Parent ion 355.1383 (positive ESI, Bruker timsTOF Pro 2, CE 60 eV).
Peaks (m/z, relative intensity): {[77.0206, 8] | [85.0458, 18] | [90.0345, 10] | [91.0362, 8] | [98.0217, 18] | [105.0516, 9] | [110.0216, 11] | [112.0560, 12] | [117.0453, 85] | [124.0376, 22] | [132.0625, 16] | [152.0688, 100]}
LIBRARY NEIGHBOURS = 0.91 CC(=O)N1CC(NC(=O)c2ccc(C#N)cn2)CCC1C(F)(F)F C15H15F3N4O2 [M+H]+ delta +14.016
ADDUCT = [M+H]+
NEUTRAL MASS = 354.1304
CANDIDATE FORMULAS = C18H21ClF2N2O (-0.1 ppm), C16H17F3N4O2 (+1.9 ppm), C15H21F3O6 (+5.6 ppm), C21H22O3S (+5.8 ppm), C9H22F4N6S2 (+7.6 ppm); 83 CHNOPSFCl formulas within 10 ppm
FORMULA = C16H17F3N4O2
GROUPS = amide; nitrile; pyridine; piperidine; trifluoromethyl
SMILES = CC(=O)N1CC(NC(=O)c2ccc(C#N)c(C)n2)CCC1C(F)(F)F
NAME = N-[1-acetyl-6-(trifluoromethyl)piperidin-3-yl]-5-cyano-6-methylpyridine-2-carboxamide
